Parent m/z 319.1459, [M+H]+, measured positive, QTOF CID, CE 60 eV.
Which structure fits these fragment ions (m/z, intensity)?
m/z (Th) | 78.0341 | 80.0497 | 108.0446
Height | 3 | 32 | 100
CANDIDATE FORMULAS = C10H19FN8OS (-0.1 ppm), C17H19FN2O3 (+2.1 ppm), C20H18N2O2 (+5.6 ppm); 45 CHNOPSFCl formulas within 10 ppm
FORMULA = C17H19FN2O3
RDBE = 9
SMILES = Cn1cccc1C(=O)Nc1cc(F)ccc1OCC1CCCO1
NAME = N-{5-fluoro-2-[(oxolan-2-yl)methoxy]phenyl}-1-methyl-1H-pyrrole-2-carboxamide
